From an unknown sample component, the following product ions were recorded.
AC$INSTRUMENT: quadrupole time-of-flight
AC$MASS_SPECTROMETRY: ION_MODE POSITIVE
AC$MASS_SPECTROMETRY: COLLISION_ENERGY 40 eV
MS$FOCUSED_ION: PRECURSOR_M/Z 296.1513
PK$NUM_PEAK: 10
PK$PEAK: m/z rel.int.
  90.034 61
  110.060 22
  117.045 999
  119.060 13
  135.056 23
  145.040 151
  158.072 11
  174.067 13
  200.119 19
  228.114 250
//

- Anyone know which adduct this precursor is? [M+H]+
- Parent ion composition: C16H18N5O+
- Which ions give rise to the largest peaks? 228.114 C13H14N3O+, 145.040 C8H5N2O+, 117.045 C7H5N2+, 90.034 C6H4N+
- Annotate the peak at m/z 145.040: C8H5N2O+
- Provide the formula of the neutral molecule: C16H17N5O
- How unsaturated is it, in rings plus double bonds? 11
- What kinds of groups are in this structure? amide, nitrile, pyridine, pyrrolidine, pyrazole
- What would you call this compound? 2-methyl-6-{2-[(1H-pyrazol-1-yl)methyl]pyrrolidine-1-carbonyl}pyridine-3-carbonitrile
- Structure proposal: Cc1nc(C(=O)N2CCCC2Cn2cccn2)ccc1C#N
